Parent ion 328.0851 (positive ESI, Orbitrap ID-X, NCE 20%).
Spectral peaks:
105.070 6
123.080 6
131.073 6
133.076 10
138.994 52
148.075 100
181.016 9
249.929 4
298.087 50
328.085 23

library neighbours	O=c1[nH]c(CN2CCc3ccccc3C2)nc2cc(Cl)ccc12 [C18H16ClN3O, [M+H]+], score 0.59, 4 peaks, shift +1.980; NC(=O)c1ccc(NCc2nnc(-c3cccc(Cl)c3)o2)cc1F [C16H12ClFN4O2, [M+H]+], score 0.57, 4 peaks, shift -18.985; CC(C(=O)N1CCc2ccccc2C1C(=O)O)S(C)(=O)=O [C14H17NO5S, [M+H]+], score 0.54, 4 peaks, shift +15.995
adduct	[M+H]+
candidate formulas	C8H16ClFN7O2P (+0.8 ppm), C17H14ClN3O2 (+1.1 ppm), C14H15ClFN3O3 (-2.4 ppm); 34 CHNOPSFCl formulas within 5 ppm
formula	C17H14ClN3O2
fragments	138.994 C7H4ClO+; 133.076 C8H9N2+; 105.070 C8H9+
smiles	Cc1ccc(-c2nonc2NC(=O)c2cccc(Cl)c2)cc1C
